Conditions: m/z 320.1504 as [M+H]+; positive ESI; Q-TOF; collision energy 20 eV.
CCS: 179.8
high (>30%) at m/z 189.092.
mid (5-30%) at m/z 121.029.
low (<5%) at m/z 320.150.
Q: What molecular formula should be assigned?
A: C17H21NO5
Q: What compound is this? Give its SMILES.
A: O=C(O)C1COCCN1C(=O)c1cccc(OC2CCCC2)c1
Q: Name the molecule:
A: 4-[3-(cyclopentyloxy)benzoyl]morpholine-3-carboxylic acid
